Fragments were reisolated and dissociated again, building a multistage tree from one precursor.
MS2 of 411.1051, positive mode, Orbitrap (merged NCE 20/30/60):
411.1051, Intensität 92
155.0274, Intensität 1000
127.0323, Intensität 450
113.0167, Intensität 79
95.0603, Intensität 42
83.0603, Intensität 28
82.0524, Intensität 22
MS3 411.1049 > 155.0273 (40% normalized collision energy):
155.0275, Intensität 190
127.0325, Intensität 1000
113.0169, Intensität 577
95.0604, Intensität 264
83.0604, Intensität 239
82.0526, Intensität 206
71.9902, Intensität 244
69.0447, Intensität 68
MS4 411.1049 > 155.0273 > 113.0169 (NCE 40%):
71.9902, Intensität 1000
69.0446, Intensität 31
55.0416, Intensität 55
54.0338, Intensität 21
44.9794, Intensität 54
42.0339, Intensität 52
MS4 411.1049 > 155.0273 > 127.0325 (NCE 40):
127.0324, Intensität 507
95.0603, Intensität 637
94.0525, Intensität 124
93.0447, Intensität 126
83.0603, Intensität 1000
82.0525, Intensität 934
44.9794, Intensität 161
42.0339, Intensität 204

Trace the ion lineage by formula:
C21H20ClN4OS+ -(C15H13ClN2)-> C6H7N2OS+ -(C2H2O)-> C4H5N2S+
C21H20ClN4OS+ -(C15H13ClN2)-> C6H7N2OS+ -(CO)-> C5H7N2S+
{"adduct": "[M+H]+", "formula": "C21H19ClN4OS", "smiles": "Cn1ccnc1SCC(=O)N1N=C(c2ccccc2)CC1c1ccc(Cl)cc1"}
